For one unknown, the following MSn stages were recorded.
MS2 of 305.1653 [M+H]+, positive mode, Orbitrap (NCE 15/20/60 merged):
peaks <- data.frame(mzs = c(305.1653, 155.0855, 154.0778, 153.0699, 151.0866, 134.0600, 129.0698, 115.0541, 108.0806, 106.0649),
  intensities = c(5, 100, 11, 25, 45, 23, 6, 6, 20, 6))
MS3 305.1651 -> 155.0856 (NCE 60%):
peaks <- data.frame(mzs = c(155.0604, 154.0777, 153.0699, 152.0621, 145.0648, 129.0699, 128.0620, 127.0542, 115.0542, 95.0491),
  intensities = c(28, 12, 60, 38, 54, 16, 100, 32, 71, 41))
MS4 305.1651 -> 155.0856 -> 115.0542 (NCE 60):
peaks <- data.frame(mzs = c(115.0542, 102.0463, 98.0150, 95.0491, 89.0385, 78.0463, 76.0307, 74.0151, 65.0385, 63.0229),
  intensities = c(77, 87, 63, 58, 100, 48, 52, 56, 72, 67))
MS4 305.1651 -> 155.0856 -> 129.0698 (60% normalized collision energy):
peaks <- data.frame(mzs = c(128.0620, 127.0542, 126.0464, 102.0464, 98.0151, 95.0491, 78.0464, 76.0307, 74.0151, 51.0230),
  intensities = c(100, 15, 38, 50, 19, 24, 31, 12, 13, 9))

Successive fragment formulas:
C20H21N2O+ -(C8H10N2O)-> C12H11+ -(C3H4)-> C9H7+
C20H21N2O+ -(C8H10N2O)-> C12H11+ -(C2H2)-> C10H9+
Q: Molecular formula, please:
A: C20H20N2O
Q: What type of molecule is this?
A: Naphthalenes
Q: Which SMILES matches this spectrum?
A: Cc1ccc(N)cc1C(=O)NC(C)c1cccc2ccccc12
